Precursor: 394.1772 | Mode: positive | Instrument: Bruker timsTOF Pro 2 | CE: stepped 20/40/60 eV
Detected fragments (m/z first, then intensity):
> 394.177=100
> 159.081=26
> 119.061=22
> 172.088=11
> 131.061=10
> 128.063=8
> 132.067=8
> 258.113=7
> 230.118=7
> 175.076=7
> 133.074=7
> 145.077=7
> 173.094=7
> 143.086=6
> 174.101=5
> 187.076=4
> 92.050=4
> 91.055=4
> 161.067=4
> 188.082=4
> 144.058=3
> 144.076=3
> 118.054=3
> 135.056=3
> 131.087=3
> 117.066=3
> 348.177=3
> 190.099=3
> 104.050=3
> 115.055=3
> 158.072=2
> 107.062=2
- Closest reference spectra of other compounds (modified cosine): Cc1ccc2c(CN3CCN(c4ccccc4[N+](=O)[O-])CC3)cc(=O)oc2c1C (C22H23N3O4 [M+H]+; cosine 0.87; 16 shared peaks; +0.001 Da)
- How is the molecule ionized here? [M+H]+
- Monoisotopic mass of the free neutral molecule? 393.1689
- What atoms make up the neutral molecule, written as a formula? C22H23N3O4
- Give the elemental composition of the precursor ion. C22H24N3O4+
- Main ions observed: 230.118 C14H16NO2+; 175.076 C11H11O2+; 172.088 C10H10N3+; 159.081 C11H11O+; 145.077 C9H9N2+; 131.061 C8H7N2+; 128.063 C10H8+; 119.061 C7H7N2+
- Inferred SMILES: CCc1ccc2c(CN3CCN(c4ccccc4[N+](=O)[O-])CC3)cc(=O)oc2c1
